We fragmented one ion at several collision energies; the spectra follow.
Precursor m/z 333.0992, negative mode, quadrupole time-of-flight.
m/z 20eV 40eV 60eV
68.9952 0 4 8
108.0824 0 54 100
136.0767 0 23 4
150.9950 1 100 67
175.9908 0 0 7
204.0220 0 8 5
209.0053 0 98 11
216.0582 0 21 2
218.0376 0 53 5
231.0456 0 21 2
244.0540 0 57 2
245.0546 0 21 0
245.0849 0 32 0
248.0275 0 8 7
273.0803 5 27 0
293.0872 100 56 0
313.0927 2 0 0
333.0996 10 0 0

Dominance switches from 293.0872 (C15H15ClFN2O-) to 108.0824 (C7H10N-) across the collision energy range.
{"adduct": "[M-H]-", "formula": "C15H18ClF3N2O", "smiles": "O=C(CC1CCNCC1)NC(c1ccc(Cl)cc1)C(F)(F)F"}
